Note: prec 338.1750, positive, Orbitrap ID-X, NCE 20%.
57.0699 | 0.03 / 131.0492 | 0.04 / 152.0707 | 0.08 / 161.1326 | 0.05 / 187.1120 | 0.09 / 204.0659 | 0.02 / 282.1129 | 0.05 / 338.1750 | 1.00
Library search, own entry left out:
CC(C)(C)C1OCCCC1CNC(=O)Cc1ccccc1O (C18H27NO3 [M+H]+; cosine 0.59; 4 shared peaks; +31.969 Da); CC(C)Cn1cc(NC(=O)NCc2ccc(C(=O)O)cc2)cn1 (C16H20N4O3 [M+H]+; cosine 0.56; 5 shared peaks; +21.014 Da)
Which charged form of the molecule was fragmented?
[M+H]+
Which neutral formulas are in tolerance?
C21H23NO3 (-0.2 ppm), C13H25ClFN5O2 (-1.1 ppm), C14H20FN7O2 (+4.4 ppm); 19 CHNOPSFCl formulas within 5 ppm
Candidate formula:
C21H23NO3
Main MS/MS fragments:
282.1129 C17H16NO3+, 187.1120 C13H15O+, 161.1326 C12H17+, 152.0707 C8H10NO2+, 131.0492 C9H7O+, 57.0699 C4H9+
Into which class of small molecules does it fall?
Cinnamic acids and derivatives / Cinnamic acid amides
Which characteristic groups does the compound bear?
amide; benzene ring
Annotated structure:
c1cc(C=CC(=O)Nc2ccc3c(c2)OCCO3)ccc1C(C)(C)C
Name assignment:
3-(4-tert-butylphenyl)-N-(2,3-dihydro-1,4-benzodioxin-6-yl)prop-2-enamide
